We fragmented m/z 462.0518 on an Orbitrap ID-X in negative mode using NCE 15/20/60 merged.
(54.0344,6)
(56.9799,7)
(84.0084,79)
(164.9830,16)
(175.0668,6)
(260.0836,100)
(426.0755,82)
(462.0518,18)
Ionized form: [M+Cl]-. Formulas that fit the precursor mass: C21H18FN3O2S2 (-0.1 ppm), C12H27ClNO9PS (-2.0 ppm), C15H15ClF5N5O2 (-2.4 ppm); 128 CHNOPSFCl formulas within 5 ppm. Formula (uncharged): C21H18FN3O2S2. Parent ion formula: C21H18ClFN3O2S2-. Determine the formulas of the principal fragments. 426.0755 C21H17FN3O2S2-, 260.0836 C13H11FN3O2-, 164.9830 C8H5S2-, 84.0084 C3H2NO2-. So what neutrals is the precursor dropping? ClH (hydrogen chloride) to 426.0755. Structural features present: amide; alcohol; benzene ring; thiophene; pyrazole; aryl fluoride. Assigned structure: Cn1nc(-c2ccc(F)cc2)cc1C(=O)NCC(O)c1ccc(-c2cccs2)s1. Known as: N-(2-{[2,2'-bithiophene]-5-yl}-2-hydroxyethyl)-3-(4-fluorophenyl)-1-methyl-1H-pyrazole-5-carboxamide.
